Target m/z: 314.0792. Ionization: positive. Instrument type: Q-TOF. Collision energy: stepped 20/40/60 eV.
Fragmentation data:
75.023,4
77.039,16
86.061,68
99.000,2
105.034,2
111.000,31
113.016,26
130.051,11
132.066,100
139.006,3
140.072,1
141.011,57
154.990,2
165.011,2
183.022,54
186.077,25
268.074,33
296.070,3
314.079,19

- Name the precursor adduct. [M+H]+
- Neutral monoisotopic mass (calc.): 313.0717
- Fragment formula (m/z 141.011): C7H6ClO+
- Any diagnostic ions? 77.039 = phenyl
- Chemical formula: C14H16ClNO5
- Does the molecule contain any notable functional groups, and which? carboxylic acid, amide, benzene ring, morpholine, aryl chloride
- Translate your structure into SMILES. c1cccc(Cl)c1OCCC(=O)N1CCOCC1C(=O)O
- Identified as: 4-[3-(2-chlorophenoxy)propanoyl]morpholine-3-carboxylic acid
